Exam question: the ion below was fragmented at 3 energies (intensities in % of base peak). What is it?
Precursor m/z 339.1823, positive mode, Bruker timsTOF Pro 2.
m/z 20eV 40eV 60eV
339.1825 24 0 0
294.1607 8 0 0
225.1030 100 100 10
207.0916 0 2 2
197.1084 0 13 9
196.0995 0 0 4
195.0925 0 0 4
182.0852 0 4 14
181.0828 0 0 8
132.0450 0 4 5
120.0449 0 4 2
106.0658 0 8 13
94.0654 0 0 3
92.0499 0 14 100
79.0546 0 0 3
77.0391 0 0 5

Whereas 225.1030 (C14H13N2O+) is the most intense fragment under gentle conditions, 92.0499 (C6H6N+) prevails under harsh ones.
How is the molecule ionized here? [M+H]+. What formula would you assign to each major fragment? 225.1030 C14H13N2O+, 197.1084 C13H13N2+, 182.0852 C12H10N2+, 106.0658 C7H8N+, 92.0499 C6H6N+. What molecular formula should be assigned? C19H22N4O2. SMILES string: c1(C)cccc(C(=O)Nc2ccccc2CN2CCCC2C(N)=O)n1.
